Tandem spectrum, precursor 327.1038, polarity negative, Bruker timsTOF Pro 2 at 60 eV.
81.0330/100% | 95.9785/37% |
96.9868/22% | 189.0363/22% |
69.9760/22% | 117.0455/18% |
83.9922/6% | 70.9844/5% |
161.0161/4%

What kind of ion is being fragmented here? [M-H]-. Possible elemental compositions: C15H16N6OS (+1.4 ppm), C16H18F2O5 (-3.5 ppm), C13H26FO2PS2 (+4.5 ppm), C17H17ClN4O (+6.1 ppm), C10H22FN4O3PS (-7.2 ppm); 65 CHNOPSFCl formulas within 10 ppm. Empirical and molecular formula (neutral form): C15H16N6OS. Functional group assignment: urea, thioether, benzene ring, pyrazole. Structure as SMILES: CSc1cnn(-c2ccccc2)c1NC(=O)Nc1ccn(C)n1.
